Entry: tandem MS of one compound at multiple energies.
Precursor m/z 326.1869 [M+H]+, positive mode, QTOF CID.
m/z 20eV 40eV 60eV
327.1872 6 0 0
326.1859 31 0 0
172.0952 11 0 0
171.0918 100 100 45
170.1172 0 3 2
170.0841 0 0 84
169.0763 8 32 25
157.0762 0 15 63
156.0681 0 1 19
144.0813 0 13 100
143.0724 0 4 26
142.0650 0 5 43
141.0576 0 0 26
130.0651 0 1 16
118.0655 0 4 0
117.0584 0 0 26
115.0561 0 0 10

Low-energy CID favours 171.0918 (C11H11N2+), whereas high-energy CID favours 144.0813 (C10H10N+).
Q: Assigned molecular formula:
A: C19H23N3O2
Q: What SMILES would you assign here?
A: O=C(O)CCC1CCN(Cc2ccc(-c3ccccn3)nc2)CC1
